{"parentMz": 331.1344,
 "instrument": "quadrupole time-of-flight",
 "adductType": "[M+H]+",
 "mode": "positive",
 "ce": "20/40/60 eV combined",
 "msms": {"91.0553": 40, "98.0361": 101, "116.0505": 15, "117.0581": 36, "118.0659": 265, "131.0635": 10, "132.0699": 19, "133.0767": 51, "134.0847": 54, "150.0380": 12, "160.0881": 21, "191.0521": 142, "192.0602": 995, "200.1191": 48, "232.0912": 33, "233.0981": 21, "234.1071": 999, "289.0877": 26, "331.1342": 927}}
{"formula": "C15H18N6OS", "smiles": "C(CC)n1c(SCc2nc(=O)[nH][nH]2)nnc1-c1cccc(C)c1"}
